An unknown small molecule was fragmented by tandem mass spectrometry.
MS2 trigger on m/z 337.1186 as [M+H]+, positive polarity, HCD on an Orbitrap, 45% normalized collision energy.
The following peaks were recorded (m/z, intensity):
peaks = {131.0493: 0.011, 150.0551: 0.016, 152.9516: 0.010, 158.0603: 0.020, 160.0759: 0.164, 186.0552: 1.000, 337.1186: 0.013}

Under [M+H]+, neutral M equals 337.1186 - 1.0073 = 336.1113 Da.
Candidates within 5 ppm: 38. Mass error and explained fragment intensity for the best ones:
C19H16N2O4 +0.9 ppm, 99%
C12H16N8O2S -1.1 ppm, 99%
C9H14F2N8O4 +2.1 ppm, 99%
C16H17FN2O5 -2.5 ppm, 99%
C14H17ClN6O2 +3.5 ppm, 99%
Result: C19H16N2O4 (+0.9 ppm, RDBE 13). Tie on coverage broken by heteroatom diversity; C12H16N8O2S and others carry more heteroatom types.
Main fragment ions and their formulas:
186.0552 C11H8NO2+, loss of C8H9NO2
160.0759 C10H10NO+, loss of C9H7NO3
Here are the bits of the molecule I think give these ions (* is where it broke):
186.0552 *C(=O)c1cn(C)c(=O)c2ccccc12
160.0759 *c1cn(C)c(=O)c2ccccc12
Matched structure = CeMMEC1, C19H16N2O4, c1(NC(=O)c2cn(C)c(=O)c3ccccc23)ccc2c(c1)OCCO2
